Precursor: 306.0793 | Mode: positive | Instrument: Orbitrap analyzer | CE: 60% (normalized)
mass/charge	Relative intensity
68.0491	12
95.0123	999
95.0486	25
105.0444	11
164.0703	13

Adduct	[M+H]+
Candidate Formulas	C15H15NO4S (-0.5 ppm), C10H22Cl2NO3P (+1.9 ppm), C16H16FNS2 (+3.9 ppm), C12H16FNO5S (-4.3 ppm), C8H12FN7O3S (+4.5 ppm); 28 CHNOPSFCl formulas within 5 ppm
Formula	C15H15NO4S
Precursor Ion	C15H16NO4S+
Fragments	95.0123 C5H3O2+
Smiles	O=C(c1ccco1)N1CCC(S(=O)(=O)c2ccccc2)C1
